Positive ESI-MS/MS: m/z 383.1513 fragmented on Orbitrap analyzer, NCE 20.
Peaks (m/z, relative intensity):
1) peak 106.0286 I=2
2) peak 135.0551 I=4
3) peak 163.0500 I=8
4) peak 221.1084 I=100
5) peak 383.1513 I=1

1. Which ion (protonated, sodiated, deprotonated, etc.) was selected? [M+H]+
2. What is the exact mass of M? 382.1441
3. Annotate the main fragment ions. 221.1084 C12H14FN2O+; 163.0500 C8H7N2O2+; 135.0551 C7H7N2O+
4. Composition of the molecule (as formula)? C20H19FN4O3
5. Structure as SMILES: O=C(NCC(=O)N1CCC(c2noc3cc(F)ccc23)CC1)c1cccnc1
